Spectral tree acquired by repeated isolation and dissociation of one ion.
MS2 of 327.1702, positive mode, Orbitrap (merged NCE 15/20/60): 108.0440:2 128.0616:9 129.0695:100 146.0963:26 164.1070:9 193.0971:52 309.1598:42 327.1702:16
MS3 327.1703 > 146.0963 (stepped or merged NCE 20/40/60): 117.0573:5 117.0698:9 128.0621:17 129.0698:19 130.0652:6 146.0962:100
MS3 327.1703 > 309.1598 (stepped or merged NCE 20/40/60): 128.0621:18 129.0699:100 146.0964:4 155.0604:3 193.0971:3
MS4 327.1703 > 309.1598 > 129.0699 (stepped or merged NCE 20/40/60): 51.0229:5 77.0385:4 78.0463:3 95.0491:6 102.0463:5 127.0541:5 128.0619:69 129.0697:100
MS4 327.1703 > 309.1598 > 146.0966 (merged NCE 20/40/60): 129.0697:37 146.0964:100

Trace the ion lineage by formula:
C19H23N2O3+ -(C9H11NO3)-> C10H12N+
C19H23N2O3+ -(H2O)-> C19H21N2O2+ -(C9H12N2O2)-> C10H9+
C19H23N2O3+ -(H2O)-> C19H21N2O2+ -(C9H9NO2)-> C10H12N+
1. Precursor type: [M+H]+
2. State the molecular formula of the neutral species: C19H22N2O3
3. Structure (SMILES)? CCOc1ccc(NC(=O)NCC2(O)Cc3ccccc3C2)cc1
